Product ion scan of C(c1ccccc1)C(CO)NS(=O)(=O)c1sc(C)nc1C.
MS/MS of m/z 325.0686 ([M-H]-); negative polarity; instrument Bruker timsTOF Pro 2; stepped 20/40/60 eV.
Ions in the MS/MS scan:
63.963 3 O2S-
70.996 20
77.965 17 NO2S-
112.023 26 C5H6NS-
118.067 2 C8H8N-
175.984 7 C5H6NO2S2-
190.995 60 C5H7N2O2S2-
233.006 12 C7H9N2O3S2-
325.069 100 C14H17N2O3S2-
